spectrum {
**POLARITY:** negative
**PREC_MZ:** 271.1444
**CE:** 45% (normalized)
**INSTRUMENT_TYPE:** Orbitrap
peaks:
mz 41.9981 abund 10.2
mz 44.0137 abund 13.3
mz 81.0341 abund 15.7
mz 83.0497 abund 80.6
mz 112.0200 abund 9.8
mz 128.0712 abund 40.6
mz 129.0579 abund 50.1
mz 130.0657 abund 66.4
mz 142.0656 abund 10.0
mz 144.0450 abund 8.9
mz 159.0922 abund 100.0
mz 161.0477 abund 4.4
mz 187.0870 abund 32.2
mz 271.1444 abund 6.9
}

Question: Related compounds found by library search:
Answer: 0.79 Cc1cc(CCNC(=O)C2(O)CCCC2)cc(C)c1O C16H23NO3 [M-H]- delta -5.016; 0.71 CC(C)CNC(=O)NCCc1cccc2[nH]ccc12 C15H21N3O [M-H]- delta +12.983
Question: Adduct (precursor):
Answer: [M-H]-
Question: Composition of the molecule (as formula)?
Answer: C16H20N2O2
Question: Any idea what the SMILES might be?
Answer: C1CCC(O)(C(=O)NCCc2ccc3[nH]ccc3c2)C1
